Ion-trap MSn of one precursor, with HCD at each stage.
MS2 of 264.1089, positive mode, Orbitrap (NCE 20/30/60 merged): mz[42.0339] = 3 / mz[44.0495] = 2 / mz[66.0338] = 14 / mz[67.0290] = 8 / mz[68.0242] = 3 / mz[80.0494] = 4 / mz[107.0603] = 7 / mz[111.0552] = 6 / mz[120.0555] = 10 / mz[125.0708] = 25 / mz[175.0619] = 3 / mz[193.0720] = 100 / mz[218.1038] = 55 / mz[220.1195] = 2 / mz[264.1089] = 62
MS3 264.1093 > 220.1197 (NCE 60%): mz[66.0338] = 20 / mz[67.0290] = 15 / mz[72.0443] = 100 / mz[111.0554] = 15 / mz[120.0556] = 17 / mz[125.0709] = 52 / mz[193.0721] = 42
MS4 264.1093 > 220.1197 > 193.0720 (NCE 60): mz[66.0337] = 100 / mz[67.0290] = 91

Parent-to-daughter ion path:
C11H14N5O3+ -(CO2)-> C10H14N5O+
Q: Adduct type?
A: [M+H]+
Q: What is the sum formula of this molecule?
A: C11H13N5O3
Q: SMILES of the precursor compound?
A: Cc1cc(C)n2nc(C(=O)N(C)CC(=O)O)nc2n1
